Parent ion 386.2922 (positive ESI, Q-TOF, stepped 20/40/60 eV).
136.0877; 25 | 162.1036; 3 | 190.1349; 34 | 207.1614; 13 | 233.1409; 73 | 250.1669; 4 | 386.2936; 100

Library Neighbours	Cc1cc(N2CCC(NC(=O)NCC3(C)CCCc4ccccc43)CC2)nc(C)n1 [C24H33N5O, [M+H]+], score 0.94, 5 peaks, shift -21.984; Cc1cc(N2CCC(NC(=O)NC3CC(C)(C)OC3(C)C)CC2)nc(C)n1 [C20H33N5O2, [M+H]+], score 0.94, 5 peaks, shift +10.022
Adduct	[M+H]+
Neutral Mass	385.2842
Candidate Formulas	C22H35N5O (+2.0 ppm), C22H43NS2 (+3.2 ppm), C17H35F4N5 (+5.4 ppm), C14H36FN7O4 (+9.5 ppm); 12 CHNOPSFCl formulas within 10 ppm
Formula	C22H35N5O
Groups	urea, piperidine, pyrimidine
Smiles	CCc1cc(N2CCC(NC(=O)NC3CCCCC34CCCC4)CC2)ncn1
